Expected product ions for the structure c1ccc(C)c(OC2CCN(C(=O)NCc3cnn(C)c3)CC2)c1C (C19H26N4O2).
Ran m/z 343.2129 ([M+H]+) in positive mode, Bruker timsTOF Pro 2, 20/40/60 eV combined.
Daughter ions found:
STRONG: 83.061 84.082 95.061 138.067 232.134 | MEDIUM: 105.070 139.087 188.144 206.155 221.141 343.213 | WEAK: 77.039 135.081 204.104 261.161
